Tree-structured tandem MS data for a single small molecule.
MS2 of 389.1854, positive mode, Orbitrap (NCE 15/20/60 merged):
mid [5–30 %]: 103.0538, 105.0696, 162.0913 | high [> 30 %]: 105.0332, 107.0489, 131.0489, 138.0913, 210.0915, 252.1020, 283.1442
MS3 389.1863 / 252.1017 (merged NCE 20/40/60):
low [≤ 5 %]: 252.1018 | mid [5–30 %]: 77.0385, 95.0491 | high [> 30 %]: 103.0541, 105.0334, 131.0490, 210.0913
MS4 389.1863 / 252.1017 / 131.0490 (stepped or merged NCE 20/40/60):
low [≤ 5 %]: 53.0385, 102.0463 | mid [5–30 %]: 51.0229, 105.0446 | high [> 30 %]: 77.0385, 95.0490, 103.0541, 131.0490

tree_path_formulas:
C24H25N2O3+, minus C8H11NO gives C16H14NO2+, minus C7H7NO gives C9H7O+
Ionized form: [M+H]+
Top-ranked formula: C24H24N2O3
Any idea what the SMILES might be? CN(Cc1ccc(O)cc1)C(=O)CC(NC(=O)c1ccccc1)c1ccccc1
Name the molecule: N-[(4-hydroxyphenyl)methyl]-N-methyl-3-phenyl-3-(phenylformamido)propanamide
